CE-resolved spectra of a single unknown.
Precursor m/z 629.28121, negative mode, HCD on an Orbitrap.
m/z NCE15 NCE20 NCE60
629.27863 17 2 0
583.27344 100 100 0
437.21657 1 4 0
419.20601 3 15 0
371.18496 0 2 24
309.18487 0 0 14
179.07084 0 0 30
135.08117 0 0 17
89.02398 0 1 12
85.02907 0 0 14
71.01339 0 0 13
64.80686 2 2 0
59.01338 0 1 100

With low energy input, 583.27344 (C29H43O12-) is the prominent product ion; with high energy input, 59.01338 (C2H3O2-) is.
Question: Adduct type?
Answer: [M+HCOO]-
Question: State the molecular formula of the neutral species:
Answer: C29H44O12
Question: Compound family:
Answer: Steroid lactones
Question: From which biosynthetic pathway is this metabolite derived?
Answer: Terpenoids > Steroids > Cardenolides
Question: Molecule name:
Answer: ouabain
Question: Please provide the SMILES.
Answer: CC1OC(OC2CC(O)C3(CO)C4C(O)CC5(C)C(C6=CC(=O)OC6)CCC5(O)C4CCC3(O)C2)C(O)C(O)C1O
Question: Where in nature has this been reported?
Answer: Strophanthus kombe, Strophanthus gratus, Acokanthera schimperi and others
